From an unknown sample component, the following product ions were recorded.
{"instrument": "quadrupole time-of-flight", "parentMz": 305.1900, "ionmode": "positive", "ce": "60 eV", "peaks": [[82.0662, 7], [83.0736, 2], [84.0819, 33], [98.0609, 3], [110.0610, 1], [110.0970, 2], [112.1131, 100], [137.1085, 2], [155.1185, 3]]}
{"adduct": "[M+H]+", "formula": "C14H28N2O3S", "smiles": "CCN1CCCCC1C(=O)NCCS(=O)(=O)C(C)(C)C", "name": "1-ethyl-N-[2-(2-methylpropane-2-sulfonyl)ethyl]piperidine-2-carboxamide"}
